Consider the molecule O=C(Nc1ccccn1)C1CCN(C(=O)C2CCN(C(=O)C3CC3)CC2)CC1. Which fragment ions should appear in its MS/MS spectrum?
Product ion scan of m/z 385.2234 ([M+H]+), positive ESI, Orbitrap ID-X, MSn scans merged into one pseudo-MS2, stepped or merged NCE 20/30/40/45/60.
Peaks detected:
Product m/z: 69.033,84.081,95.060,112.076,152.107,180.102,206.129,385.223
norm. int.: 14,35,24,100,15,16,16,40
ion: C4H5O+,C5H10N+,C5H7N2+,C6H10NO+,C9H14NO+,C10H14NO2+,C11H16N3O+,C21H29N4O3+
